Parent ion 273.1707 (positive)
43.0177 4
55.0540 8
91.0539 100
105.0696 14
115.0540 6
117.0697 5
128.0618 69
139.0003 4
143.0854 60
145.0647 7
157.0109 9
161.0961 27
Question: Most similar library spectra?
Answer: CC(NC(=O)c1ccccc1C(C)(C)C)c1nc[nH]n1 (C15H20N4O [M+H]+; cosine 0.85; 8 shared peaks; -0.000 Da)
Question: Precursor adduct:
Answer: [M+H]+
Question: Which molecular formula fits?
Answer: C15H20N4O
Question: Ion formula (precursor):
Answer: C15H21N4O+
Question: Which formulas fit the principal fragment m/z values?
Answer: 161.0961 C11H13O+, 143.0854 C11H11+, 128.0618 C10H8+
Question: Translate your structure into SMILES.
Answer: CN(Cc1ncn[nH]1)C(=O)c1ccccc1C(C)(C)C
Question: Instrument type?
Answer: Orbitrap ID-X
Question: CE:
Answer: 60% (normalized)
